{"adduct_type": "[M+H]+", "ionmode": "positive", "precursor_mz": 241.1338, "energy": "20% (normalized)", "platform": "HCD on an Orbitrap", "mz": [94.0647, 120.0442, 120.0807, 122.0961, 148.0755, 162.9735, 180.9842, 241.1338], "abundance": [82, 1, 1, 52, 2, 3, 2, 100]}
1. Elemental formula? C15H16N2O
2. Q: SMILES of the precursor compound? CCc1ccc(NC(=O)Nc2ccccc2)cc1
3. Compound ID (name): INH14
